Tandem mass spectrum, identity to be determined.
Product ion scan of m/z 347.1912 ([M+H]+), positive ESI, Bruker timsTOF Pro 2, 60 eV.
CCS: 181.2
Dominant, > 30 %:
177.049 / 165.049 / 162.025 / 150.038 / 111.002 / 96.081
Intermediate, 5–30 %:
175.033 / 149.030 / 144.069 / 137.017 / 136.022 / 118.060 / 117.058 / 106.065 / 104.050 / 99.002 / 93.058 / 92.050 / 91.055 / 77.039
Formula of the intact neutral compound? C18H26N4OS
Compound: N-[1-({6-cyclopropylimidazo[2,1-b][1,3]thiazol-5-yl}methyl)piperidin-3-yl]-2-methylpropanamide
Give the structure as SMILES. CC(C)C(=O)NC1CCCN(Cc2c(C3CC3)nc3sccn23)C1
